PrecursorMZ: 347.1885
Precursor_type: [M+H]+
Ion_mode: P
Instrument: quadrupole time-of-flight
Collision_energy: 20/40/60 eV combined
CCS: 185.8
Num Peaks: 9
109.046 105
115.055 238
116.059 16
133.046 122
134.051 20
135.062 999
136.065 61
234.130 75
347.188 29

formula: C18H23FN4O2
smiles: CCn1c(C2CC(OC)CN2CC=Cc2ccc(F)cc2)n[nH]c1=O
